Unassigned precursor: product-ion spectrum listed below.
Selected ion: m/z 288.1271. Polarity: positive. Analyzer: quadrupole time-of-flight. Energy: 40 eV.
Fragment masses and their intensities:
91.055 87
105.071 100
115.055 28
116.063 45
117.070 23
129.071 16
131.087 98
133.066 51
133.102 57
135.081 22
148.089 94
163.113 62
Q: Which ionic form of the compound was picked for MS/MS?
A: [M+H]+
Q: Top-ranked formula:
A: C13H21NO4S
Q: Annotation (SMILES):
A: COc1cc(C)c(S(=O)(=O)NCCO)cc1C(C)C
